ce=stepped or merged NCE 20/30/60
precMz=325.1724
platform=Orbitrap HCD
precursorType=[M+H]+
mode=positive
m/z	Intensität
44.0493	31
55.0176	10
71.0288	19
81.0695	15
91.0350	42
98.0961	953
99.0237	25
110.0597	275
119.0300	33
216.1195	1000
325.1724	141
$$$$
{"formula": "C17H22F2N2O2", "groups": "amide, pyridine, piperidine", "smiles": "Cc1cnccc1OCC1CCN(C(=O)C2CC(F)(F)C2)CC1"}
